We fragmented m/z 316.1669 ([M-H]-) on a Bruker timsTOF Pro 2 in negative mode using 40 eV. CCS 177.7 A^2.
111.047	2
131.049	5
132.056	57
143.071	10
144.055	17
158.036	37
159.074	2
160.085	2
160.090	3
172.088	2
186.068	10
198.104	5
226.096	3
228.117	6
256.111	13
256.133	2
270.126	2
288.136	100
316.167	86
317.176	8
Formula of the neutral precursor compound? C17H23N3O3. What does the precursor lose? C2H4 (ethylene) to 288.136. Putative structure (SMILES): CCn1c(NC(=O)C2(COC)CCOCC2)nc2ccccc21.
